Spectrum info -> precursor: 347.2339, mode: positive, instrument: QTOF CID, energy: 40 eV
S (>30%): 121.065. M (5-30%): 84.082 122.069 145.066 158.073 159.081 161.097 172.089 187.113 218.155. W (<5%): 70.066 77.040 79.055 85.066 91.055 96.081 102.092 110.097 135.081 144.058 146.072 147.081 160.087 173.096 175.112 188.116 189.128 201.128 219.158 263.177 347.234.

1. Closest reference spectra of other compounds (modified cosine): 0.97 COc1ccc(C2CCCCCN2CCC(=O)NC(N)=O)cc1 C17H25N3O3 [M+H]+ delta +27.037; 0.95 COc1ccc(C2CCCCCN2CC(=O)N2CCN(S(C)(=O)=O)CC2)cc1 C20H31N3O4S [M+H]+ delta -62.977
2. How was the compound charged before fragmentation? [M+H]+
3. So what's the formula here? C20H30N2O3
4. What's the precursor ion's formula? C20H31N2O3+
5. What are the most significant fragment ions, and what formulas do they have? 218.155 C14H20NO+, 187.113 C13H15O+, 172.089 C12H12O+, 161.097 C11H13O+, 159.081 C11H11O+, 145.066 C10H9O+, 121.065 C8H9O+, 84.082 C5H10N+
6. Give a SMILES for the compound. COc1ccc(C2CCCCCN2CC(=O)NC2CCOCC2)cc1
